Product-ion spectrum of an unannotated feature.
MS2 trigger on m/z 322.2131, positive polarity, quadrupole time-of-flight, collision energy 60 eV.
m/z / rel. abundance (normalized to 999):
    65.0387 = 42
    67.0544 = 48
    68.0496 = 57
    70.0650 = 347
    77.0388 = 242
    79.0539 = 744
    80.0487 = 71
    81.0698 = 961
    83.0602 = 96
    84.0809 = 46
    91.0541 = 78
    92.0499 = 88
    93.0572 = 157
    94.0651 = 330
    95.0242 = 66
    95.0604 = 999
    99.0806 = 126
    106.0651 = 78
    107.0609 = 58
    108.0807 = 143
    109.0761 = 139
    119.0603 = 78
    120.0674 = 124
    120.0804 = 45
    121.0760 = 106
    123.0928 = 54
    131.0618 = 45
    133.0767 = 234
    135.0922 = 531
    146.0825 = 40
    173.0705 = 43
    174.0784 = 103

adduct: [M+H]+
formula: C17H27N3O3
smiles: CC(OCC1CCCCO1)C(=O)N1CCCC1c1cnn(C)c1
